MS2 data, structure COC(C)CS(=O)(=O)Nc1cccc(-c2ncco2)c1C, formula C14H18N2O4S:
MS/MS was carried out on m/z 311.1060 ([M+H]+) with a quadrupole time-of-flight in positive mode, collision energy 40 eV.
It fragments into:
INTENSE (above 30% of base peak): m/z 173.071 [C10H9N2O+] 174.079 [C10H10N2O+] 145.077 [C9H9N2+]
MODERATE (5-30%): m/z 117.058 [C8H7N+] 157.076 [C10H9N2+] 185.071 199.087
FAINT (below 5%): m/z 215.118 128.050 [C9H6N+] 106.066 [C7H8N+] 157.053 119.073
